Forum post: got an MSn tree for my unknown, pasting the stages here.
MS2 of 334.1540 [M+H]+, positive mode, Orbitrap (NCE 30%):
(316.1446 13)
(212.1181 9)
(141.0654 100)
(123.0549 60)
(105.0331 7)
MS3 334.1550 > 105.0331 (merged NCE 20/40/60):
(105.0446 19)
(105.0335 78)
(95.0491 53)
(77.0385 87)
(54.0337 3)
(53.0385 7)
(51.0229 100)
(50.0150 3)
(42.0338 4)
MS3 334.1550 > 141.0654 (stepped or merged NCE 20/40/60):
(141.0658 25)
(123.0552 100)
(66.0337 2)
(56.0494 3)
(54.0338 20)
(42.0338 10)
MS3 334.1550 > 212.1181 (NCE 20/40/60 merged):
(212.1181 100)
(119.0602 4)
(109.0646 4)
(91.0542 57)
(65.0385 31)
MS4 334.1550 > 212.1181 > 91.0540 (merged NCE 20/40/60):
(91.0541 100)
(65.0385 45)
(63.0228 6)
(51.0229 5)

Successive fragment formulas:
C20H20N3O2+ -(C13H15N3O)-> C7H5O+
C20H20N3O2+ -(C7H6O2)-> C13H14N3+ -(C6H7N3)-> C7H7+
Formula	C20H19N3O2
Smiles	Cc1ccc(NC(=O)c2cc(C)n(C)n2)c(C(=O)c2ccccc2)c1
